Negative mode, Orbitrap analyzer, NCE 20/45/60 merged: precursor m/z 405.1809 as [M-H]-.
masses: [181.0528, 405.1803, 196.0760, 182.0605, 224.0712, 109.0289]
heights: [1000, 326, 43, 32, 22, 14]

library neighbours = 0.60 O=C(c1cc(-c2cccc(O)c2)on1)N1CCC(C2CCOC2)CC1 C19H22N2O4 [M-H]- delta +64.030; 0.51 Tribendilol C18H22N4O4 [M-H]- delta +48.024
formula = C24H26N2O4
precursor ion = C24H25N2O4-
fragments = 196.0760 C13H10NO-, 182.0605 C12H8NO-, 181.0528 C12H7NO-
class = Organoheterocyclic compounds > Indoles and derivatives > Carbazoles
name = carvedilol
smiles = c1ccc(OC)c(OCCNCC(O)COc2cccc3[nH]c4ccccc4c23)c1
